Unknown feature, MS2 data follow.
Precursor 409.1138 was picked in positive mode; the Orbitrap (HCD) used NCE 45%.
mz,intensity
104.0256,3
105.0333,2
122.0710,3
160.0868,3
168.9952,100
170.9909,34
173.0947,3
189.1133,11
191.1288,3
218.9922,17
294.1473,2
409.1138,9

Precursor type [M+H]+; M(neutral) = 409.1138 - 1.0073 = 408.1065 Da.
103 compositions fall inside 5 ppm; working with C18H18F2N4O3S (-0.6 ppm; RDBE 11).
Observed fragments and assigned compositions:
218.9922 C8H5F2O3S+, loss of C10H14N4
189.1133 C10H13N4+, loss of C8H6F2O3S
170.9909 C7H4FO2S+, loss of C11H15FN4O
168.9952 C7H5O3S+, loss of C11H14F2N4
Compound: O=C(c1ccccc1S(=O)(=O)C(F)F)N1CC2CN(c3cnccn3)CC2C1; Formula: C18H18F2N4O3S
